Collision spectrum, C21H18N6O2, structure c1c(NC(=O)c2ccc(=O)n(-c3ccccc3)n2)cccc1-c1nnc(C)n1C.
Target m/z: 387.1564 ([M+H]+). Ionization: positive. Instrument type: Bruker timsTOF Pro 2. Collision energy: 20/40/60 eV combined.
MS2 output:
strong (>30%): 387.157 [C21H19N6O2+] 215.093 [C11H11N4O+]
medium (5-30%): 115.055 199.051 [C11H7N2O2+] 77.039 [C6H5+] 159.056
weak (<5%): 105.045 171.056 [C10H7N2O+]
Collision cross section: 204.1
